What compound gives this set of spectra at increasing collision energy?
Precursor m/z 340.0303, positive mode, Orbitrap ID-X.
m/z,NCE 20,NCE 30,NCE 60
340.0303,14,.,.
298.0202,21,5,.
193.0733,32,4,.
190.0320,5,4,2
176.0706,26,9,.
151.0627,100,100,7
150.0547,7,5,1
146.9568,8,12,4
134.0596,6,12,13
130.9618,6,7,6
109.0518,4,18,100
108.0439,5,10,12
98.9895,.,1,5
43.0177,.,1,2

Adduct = [M+H]+
Fragments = 298.0202 C12H12NO4S2+; 193.0733 C10H11NO3+; 176.0706 C10H10NO2+; 151.0627 C8H9NO2+; 146.9568 C4H3O2S2+; 134.0596 C8H8NO+
Formula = C14H13NO5S2
Smiles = S(=O)(=O)(c1cccs1)N(C(C)=O)c1ccc(OC(C)=O)cc1
Name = 4-[acetyl(2-thienylsulfonyl)amino]phenyl acetate
